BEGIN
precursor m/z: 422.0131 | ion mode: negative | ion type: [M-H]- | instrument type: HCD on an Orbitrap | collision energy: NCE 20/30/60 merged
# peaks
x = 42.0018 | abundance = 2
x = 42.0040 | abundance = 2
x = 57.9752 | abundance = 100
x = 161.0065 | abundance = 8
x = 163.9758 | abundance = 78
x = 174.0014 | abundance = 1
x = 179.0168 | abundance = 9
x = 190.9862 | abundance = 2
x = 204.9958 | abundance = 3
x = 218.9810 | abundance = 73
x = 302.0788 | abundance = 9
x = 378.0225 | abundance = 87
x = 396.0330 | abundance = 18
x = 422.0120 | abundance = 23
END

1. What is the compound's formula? C19H12F3NO3S2
2. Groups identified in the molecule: carboxylic acid, lactam, thioether, benzene ring, trifluoromethyl
3. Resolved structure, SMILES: O=C(O)c1ccc(C=C2SC(=S)N(Cc3cccc(C(F)(F)F)c3)C2=O)cc1
4. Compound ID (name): CY-09
